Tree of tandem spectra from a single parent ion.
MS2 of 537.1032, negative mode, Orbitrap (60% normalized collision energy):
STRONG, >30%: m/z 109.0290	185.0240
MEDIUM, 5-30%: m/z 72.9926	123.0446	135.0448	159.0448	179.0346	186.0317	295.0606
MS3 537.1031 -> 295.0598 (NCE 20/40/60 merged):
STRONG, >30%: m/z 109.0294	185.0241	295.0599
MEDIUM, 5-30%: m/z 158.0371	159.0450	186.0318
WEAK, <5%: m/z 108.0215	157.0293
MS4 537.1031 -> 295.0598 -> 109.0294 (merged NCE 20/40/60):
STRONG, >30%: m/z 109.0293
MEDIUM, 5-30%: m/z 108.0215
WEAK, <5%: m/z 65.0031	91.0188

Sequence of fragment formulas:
C27H21O12- -(C10H10O7)-> C17H11O5- -(C11H6O3)-> C6H5O2-
Q: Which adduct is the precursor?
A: [M-H]-
Q: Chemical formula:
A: C27H22O12
Q: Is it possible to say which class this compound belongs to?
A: Phenylpropanoids and polyketides > 2-arylbenzofuran flavonoids
Q: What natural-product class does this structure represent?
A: Shikimates and Phenylpropanoids > Lignans > Neolignans
Q: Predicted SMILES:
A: O=C(C=Cc1ccc(O)c2c1C(C(=O)O)C(c1ccc(O)c(O)c1)O2)OC(Cc1ccc(O)c(O)c1)C(=O)O
Q: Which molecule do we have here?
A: Lithospermic acid
